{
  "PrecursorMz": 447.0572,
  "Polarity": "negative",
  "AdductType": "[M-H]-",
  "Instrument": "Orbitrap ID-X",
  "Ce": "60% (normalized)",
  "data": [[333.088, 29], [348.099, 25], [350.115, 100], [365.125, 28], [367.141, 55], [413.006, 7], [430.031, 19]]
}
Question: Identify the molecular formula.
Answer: C20H16N8Se
Question: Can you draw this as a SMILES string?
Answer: N=C(N)c1ccc2nc(-c3ccc(-c4nc5ccc(C(=N)N)cc5[nH]4)[se]3)[nH]c2c1
